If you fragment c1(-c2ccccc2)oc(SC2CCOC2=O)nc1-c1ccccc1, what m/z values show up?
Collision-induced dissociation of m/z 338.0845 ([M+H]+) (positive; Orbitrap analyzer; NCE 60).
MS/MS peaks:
[253.0560  216 C15H11NOS+, 252.0481  179 C15H10NOS+, 225.0612  199 C14H11NS+, 194.0730  401, 193.0889  204 C14H11N+, 167.0858  213, 165.0702  254, 147.0138  1000 C8H5NS+, 122.0185  642, 121.0107  689, 105.0335  563, 104.0494  556]
